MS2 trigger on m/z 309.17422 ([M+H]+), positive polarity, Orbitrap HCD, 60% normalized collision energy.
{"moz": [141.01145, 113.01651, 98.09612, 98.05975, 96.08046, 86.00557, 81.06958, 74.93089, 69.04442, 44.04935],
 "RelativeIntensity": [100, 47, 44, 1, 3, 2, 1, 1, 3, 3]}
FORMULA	C15H24N4OS
SMILES	CNc1ncc(C(=O)N2CCCC(N3CCCC3)CC2)s1
